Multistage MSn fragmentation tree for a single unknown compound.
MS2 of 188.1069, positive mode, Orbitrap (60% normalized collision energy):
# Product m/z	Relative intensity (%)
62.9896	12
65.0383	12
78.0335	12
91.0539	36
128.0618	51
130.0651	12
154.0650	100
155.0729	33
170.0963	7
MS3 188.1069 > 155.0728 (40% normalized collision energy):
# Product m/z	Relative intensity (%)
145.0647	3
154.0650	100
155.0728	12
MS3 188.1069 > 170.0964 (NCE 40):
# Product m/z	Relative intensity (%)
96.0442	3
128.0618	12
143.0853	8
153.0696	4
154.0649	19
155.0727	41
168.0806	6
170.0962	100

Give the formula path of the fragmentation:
C12H14NO+ -(CH5O)-> C11H9N+
C12H14NO+ -(H2O)-> C12H12N+
Adduct	[M+H-H2O]+
Formula	C12H15NO2
Name	5-methyl-2-(pyrrolidin-1-yl)benzoic acid
Smiles	Cc1ccc(N2CCCC2)c(C(=O)O)c1
